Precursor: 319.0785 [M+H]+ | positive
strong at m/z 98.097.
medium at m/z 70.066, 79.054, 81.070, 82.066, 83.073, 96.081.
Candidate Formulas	C8H6F4N10 (-0.3 ppm), C12H18N2O4S2 (+1.3 ppm), C13H14N6S2 (-2.9 ppm), C13H11FN6OS (+4.1 ppm), C7H11ClF4N8 (-6.0 ppm); 80 CHNOPSFCl formulas within 10 ppm
Formula	C12H18N2O4S2
Smiles	C1CNC(C)C(NS(=O)(=O)c2ccc(C(=O)OC)s2)C1
Instrument	Bruker timsTOF Pro 2
Collision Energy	60 eV
Ccs	172.6
